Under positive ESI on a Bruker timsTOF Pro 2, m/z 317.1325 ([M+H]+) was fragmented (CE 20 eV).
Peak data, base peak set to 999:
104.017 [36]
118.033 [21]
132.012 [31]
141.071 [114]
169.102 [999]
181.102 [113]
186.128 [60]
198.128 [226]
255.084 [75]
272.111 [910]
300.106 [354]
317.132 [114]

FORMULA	C17H20N2O2S
GROUPS	amide, thioether, benzene ring
SMILES	CC(Cc1ccc2ccccc2c1)NC(=O)CSCC(N)=O
